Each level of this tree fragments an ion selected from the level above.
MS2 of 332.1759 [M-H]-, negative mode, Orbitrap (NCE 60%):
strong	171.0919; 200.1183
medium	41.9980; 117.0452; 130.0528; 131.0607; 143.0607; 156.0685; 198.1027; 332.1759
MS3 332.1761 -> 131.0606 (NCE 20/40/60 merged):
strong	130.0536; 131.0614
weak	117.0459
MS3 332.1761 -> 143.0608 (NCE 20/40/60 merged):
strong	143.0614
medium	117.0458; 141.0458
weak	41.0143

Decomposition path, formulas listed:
C21H22N3O- -(C13H15NO)-> C8H7N2-
C21H22N3O- -(C12H15NO)-> C9H7N2-
Question: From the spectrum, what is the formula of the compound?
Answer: C21H23N3O
Question: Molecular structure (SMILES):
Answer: Cc1ccc(C(=O)N2CCCC(c3nc4ccccc4[nH]3)C2)cc1C
